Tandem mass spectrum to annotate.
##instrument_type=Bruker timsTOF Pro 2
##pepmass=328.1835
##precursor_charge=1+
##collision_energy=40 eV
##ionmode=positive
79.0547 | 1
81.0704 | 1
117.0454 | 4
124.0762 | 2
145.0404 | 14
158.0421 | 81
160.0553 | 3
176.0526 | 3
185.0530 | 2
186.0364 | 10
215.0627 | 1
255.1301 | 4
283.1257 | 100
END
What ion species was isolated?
[M+H]+
What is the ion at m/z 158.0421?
C7H6F2NO+
Which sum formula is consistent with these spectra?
C16H23F2N3O2
Ring/double-bond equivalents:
6
What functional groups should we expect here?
amide; tertiary amine; pyridine; piperidine
Identified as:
({1-[4-(2,2-difluoroethoxy)pyridine-2-carbonyl]piperidin-2-yl}methyl)dimethylamine
Give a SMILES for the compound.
CN(C)CC1CCCCN1C(=O)c1cc(OCC(F)F)ccn1
